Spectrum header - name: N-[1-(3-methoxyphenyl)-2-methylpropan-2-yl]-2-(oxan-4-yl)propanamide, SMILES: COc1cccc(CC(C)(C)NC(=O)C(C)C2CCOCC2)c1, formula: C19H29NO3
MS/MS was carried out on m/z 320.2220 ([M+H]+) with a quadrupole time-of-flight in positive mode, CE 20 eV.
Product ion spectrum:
83.0496:14[C5H7O+] 97.0652:12[C6H9O+] 121.0655:12[C8H9O+] 141.0913:100[C8H13O2+] 158.1179:36[C8H16NO2+] 163.1120:38[C11H15O+] 180.1387:8[C11H18NO+] 320.2225:17[C19H30NO3+]
